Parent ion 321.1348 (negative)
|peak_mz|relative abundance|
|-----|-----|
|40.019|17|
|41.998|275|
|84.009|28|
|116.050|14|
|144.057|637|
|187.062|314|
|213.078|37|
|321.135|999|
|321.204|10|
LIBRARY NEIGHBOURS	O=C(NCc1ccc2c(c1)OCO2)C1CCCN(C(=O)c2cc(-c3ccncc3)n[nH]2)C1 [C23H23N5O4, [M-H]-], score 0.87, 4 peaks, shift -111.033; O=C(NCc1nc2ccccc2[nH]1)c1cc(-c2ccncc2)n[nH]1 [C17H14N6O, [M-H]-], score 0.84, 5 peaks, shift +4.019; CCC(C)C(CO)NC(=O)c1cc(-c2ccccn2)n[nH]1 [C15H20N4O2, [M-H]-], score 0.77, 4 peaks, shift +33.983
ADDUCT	[M-H]-
CANDIDATE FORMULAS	C17H22O6 (+1.4 ppm), C10H19F5N4O2 (-2.3 ppm), C18H18N4O2 (-2.8 ppm); 21 CHNOPSFCl formulas within 5 ppm
FORMULA	C18H18N4O2
SMILES	O=C(NC(CO)Cc1ccccc1)c1cc(-c2ccccn2)n[nH]1
INSTRUMENT	Orbitrap ID-X
COLLISION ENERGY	merged NCE 20/45/60
